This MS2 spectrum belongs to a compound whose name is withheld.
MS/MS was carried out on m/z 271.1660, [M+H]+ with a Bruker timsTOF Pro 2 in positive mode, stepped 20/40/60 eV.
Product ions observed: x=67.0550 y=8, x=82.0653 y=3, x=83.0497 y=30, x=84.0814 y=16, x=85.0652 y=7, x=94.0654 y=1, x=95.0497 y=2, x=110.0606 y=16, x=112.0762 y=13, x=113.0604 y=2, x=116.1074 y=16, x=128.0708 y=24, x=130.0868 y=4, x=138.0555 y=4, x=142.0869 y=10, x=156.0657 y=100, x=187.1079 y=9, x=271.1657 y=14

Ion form [M+H]+; neutral M computed as 271.1660 - 1.0073 = 270.1587.
Mass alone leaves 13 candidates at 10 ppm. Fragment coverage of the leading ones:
C13H22N2O4 +2.8 ppm, 56%
C11H24F2N2OS +3.6 ppm, 56%
C8H23ClN6O2 +6.0 ppm, 44%
C11H19FN6O -6.3 ppm, 39%
C7H23N6O3P +6.7 ppm, 20%
Tie-break: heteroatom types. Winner C13H22N2O4 (+2.8 ppm, RDBE 4); runner-up C11H24F2N2OS needs more element kinds.
Fragment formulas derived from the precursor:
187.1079 C8H15N2O3+, loss of C5H8O
156.0657 C7H10NO3+, loss of C6H13NO
142.0869 C7H12NO2+, loss of C6H11NO2
128.0708 C6H10NO2+, loss of C7H13NO2
116.1074 C6H14NO+, loss of C7H9NO3
112.0762 C6H10NO+, loss of C7H13NO3
110.0606 C6H8NO+, loss of C7H15NO3
84.0814 C5H10N+, loss of C8H13NO4; tetrahydropyridinium (piperidine type)
83.0497 C5H7O+, loss of C8H16N2O3
Interpreted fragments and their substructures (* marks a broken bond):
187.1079 *N(C)C(=O)N1CCC(C(=O)O)CC1
156.0657 *C(=O)N1CCC(C(=O)O)CC1
142.0869 *C(=O)N(C)C1CCOCC1
128.0708 *N1CCC(C(=O)O)CC1
Pretty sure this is CN(C(=O)N1CCC(C(=O)O)CC1)C1CCOCC1 - formula checks out as C13H22N2O4.
